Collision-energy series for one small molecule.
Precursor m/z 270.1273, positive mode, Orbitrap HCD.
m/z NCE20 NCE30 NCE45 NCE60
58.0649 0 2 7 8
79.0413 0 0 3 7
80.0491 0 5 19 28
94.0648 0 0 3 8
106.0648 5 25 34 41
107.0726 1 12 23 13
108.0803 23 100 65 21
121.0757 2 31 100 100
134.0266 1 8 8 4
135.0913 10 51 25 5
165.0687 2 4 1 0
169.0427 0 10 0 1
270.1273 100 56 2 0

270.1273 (C12H20N3O2S+) is most intense at low collision energy but is overtaken by 121.0757 (C7H9N2+) at high collision energy.
ADDUCT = [M+H]+
FRAGMENTS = 169.0427 C7H9N2OS+, 135.0913 C8H11N2+, 121.0757 C7H9N2+, 108.0803 C7H10N+, 107.0726 C7H9N+, 106.0648 C7H8N+, 80.0491 C5H6N+
FORMULA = C12H19N3O2S
SMILES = CC(c1cccnc1)N(C)S(=O)(=O)N1CCCC1
